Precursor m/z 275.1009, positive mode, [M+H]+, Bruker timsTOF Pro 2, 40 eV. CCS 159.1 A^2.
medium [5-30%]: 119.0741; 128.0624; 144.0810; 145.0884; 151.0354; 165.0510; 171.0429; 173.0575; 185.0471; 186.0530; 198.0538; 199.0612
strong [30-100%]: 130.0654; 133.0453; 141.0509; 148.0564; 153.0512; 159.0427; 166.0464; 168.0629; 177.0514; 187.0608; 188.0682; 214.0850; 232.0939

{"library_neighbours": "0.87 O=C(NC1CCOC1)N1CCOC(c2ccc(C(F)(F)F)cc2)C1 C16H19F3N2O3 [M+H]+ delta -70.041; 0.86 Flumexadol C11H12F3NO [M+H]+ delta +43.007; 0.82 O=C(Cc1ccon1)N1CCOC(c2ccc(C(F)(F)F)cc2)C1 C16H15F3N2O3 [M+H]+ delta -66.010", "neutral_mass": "274.0929", "candidate_formulas": "C13H17F2O2P (+0.7 ppm), C12H13F3N2O2 (+2.6 ppm), C15H12F2N2O (+6.8 ppm), C7H16F2N4O3S (+9.1 ppm); 28 CHNOPSFCl formulas within 10 ppm", "formula": "C12H13F3N2O2", "fragments": "177.0514 C11H7F2+, 159.0427 C8H6F3+, 133.0453 C9H6F+", "groups": "urea; benzene ring; morpholine; trifluoromethyl", "smiles": "NC(=O)N1CCOC(c2ccc(C(F)(F)F)cc2)C1", "name": "2-[4-(trifluoromethyl)phenyl]morpholine-4-carboxamide"}
